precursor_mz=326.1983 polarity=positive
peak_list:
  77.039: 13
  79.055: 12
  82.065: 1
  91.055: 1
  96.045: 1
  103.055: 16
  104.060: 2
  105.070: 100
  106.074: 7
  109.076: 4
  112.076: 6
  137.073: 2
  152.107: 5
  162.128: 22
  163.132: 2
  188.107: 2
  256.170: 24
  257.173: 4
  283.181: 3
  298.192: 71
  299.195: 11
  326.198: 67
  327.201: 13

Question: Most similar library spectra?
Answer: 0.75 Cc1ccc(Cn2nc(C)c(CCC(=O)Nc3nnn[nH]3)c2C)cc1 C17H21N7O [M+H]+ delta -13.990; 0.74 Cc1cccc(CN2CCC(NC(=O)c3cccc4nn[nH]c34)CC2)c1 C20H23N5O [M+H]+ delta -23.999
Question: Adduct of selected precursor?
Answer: [M+H]+
Question: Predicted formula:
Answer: C18H23N5O
Question: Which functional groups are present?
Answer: amide; benzene ring
Question: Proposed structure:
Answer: O=C(C1CCc2nnnn2CC1)N(CCc1ccccc1)C1CC1
Question: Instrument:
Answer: Bruker timsTOF Pro 2
Question: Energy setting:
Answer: stepped 20/40/60 eV
Question: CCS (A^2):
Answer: 169.3
